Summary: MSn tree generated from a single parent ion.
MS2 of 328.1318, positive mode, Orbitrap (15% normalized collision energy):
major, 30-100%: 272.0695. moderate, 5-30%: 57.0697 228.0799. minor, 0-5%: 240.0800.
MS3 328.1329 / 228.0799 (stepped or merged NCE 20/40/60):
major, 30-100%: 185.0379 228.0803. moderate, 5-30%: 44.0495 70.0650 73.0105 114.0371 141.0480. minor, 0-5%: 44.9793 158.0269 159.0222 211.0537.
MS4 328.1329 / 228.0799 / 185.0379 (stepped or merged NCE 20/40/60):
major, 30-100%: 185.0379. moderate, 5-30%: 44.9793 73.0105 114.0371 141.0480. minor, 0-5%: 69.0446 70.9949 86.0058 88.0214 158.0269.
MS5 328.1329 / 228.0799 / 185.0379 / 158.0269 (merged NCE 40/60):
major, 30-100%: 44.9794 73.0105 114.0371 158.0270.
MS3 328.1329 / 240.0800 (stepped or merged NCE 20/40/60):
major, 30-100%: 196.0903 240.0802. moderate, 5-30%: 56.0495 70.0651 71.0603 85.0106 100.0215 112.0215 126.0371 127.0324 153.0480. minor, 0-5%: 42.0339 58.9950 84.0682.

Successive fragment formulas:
C14H22N3O4S+, minus C5H8O2 gives C9H14N3O2S+, minus C2H5N gives C7H9N2O2S+, minus CHN gives C6H8NO2S+
C14H22N3O4S+, minus C4H8O2 gives C10H14N3O2S+
ADDUCT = [M+H]+
FORMULA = C14H21N3O4S
SMILES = C(=O)(O)c1sc(N2CCN(C(=O)OC(C)(C)C)CC2)nc1C
